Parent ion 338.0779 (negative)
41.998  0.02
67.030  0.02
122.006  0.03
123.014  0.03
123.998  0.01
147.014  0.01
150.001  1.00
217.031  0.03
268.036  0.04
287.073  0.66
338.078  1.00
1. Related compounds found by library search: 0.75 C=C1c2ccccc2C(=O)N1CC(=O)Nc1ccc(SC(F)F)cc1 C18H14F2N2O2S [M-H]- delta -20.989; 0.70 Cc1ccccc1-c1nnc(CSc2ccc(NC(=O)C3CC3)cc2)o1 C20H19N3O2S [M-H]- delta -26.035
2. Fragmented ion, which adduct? [M-H]-
3. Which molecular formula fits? C15H15F2N3O2S
4. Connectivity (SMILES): O=C(Nc1ccc(SC(F)F)cc1)c1cc2n(n1)CCCC2O
5. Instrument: Orbitrap ID-X
6. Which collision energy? stepped or merged NCE 20/45/60
